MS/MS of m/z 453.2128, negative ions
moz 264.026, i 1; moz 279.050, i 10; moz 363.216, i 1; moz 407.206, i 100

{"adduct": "[M+HCOO]-", "formula": "C22H32O7", "fragments": "407.206 C22H31O7-", "smiles": "C(C)(=O)OC1C(O)C2C(C)C3=CC(=O)OC3(O)CC2C2(C)CCCC(C)(CO)C12", "instrument": "Orbitrap ID-X", "collision_energy": "20% (normalized)"}
